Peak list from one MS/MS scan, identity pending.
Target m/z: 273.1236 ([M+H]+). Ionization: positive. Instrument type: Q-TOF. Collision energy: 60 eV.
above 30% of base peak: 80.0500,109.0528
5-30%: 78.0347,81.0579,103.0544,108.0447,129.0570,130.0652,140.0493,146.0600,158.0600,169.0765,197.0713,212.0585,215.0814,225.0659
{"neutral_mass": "272.1161", "precursor_ion": "C15H17N2O3+", "fragments": "225.0659 C13H9N2O2+, 215.0814 C12H11N2O2+, 197.0713 C12H9N2O+, 146.0600 C9H8NO+, 109.0528 C6H7NO+, 108.0447 C6H6NO+, 80.0500 C5H6N+, 78.0347 C5H4N+", "formula": "C15H16N2O3", "rdbe": "9", "groups": "amide, benzene ring, pyridine", "smiles": "CCOc1cccc(NC(=O)c2ccn(C)c(=O)c2)c1"}
